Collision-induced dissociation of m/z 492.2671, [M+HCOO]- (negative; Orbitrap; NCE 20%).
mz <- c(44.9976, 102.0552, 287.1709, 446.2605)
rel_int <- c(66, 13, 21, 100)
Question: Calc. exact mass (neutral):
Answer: 447.2693
Question: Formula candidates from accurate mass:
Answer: C28H34FN3O (+0.7 ppm), C19H37N5O7 (-0.9 ppm), C20H33N9O3 (-3.9 ppm); 39 CHNOPSFCl formulas within 5 ppm
Question: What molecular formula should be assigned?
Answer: C19H37N5O7
Question: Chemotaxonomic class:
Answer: Organic oxygen compounds > Organooxygen compounds > Carbohydrates and carbohydrate conjugates
Question: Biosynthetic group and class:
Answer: Carbohydrates; Polyols
Question: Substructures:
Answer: alcohol, primary amine, secondary amine
Question: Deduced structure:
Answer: CNC1C(O)C(OC2C(N)CC(N)C(OC3OC(CN)=CCC3N)C2O)OCC1(C)O
Question: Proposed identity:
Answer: sisomicin
Question: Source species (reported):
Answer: Micromonospora inyonensis
